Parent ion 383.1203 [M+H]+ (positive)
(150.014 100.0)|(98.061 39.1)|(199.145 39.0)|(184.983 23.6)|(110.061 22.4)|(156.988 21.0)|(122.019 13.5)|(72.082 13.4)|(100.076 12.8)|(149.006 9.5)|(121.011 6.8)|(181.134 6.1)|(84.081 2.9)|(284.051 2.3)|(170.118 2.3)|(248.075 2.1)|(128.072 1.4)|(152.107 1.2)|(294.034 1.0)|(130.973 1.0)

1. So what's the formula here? C18H23ClN2O3S
2. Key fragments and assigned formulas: 199.145 C10H19N2O2+, 184.983 C8H6ClOS+, 98.061 C5H8NO+
3. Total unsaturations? 8
4. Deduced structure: O=C(C1CC1c1ccc(Cl)s1)N1CCCC(O)(C(=O)N2CCCC2)C1
5. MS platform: Bruker timsTOF Pro 2
6. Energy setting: 40 eV
7. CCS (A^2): 193.3
